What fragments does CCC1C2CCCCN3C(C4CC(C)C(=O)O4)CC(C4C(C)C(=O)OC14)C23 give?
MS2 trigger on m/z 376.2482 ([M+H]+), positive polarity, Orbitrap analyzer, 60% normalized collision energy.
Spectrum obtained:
- add_peak(376.248, 100)
- add_peak(302.212, 48)
- add_peak(173.132, 17)
- add_peak(159.117, 18)
- add_peak(147.117, 23)
- add_peak(145.101, 19)
- add_peak(142.086, 17)
- add_peak(133.101, 34)
- add_peak(128.070, 23)
- add_peak(119.085, 22)
- add_peak(105.070, 23)
- add_peak(96.081, 30)
